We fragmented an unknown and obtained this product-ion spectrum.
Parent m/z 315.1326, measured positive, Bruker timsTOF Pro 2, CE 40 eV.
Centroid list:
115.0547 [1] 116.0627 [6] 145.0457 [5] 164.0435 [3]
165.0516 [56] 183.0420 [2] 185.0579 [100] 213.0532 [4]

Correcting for [M+H]+, the parent compound comes out at 315.1326 - 1.0073 = 314.1253 Da.
47 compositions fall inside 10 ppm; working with C15H17F3N2O2 (+3.5 ppm; RDBE 7).
Can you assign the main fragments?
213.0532 C11H8F3O+, loss of C4H10N2O
185.0579 C10H8F3+, loss of C5H10N2O2
Proposed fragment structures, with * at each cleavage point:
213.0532 *C(=O)C1(c2cccc(C(F)(F)F)c2)CC1
185.0579 *C1(c2cccc(C(F)(F)F)c2)CC1
Output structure c1c(C(F)(F)F)cccc1C1(C(=O)NCC(=O)NCC)CC1, formula C15H17F3N2O2.
